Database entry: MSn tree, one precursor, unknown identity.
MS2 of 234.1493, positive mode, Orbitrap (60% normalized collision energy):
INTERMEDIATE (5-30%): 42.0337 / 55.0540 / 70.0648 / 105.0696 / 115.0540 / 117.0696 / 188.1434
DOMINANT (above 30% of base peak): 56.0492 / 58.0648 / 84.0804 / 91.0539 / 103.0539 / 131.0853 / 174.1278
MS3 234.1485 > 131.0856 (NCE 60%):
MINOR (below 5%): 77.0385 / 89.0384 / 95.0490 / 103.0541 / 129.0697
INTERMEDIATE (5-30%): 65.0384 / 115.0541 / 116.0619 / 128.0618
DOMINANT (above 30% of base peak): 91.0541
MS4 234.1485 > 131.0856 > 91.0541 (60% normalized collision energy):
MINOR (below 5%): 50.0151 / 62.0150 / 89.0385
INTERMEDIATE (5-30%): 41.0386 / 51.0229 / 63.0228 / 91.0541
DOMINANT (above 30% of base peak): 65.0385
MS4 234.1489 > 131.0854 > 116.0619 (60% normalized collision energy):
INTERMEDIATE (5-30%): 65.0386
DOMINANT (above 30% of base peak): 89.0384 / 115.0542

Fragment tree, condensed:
C14H20NO2+ -(C4H9NO2)-> C10H11+ -(C3H4)-> C7H7+
C14H20NO2+ -(C4H9NO2)-> C10H11+ -(CH3)-> C9H8+
Q: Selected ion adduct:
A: [M+H]+
Q: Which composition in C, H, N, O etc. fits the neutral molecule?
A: C14H19NO2
Q: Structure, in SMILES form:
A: CCN1CCC(C(=O)O)(c2ccccc2)CC1
